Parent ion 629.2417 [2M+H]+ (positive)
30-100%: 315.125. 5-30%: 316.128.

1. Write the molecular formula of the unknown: C19H14N4O
2. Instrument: Bruker timsTOF Pro 2
3. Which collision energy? 20 eV
4. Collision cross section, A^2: 260.9
